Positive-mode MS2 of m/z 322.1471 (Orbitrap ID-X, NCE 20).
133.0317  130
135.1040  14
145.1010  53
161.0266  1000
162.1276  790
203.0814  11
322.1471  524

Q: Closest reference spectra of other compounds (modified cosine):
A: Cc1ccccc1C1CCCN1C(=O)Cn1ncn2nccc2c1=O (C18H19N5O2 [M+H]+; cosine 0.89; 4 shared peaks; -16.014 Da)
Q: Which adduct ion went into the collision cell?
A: [M+H]+
Q: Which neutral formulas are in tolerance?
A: C17H23NO3S (-0.1 ppm), C10H23N7OS2 (-2.3 ppm), C14H24FNO4S (-3.7 ppm); 16 CHNOPSFCl formulas within 5 ppm
Q: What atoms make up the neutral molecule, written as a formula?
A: C17H23NO3S
Q: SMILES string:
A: CC1(C)c2ccccc2CCN1C(=O)C1CCS(=O)(=O)CC1
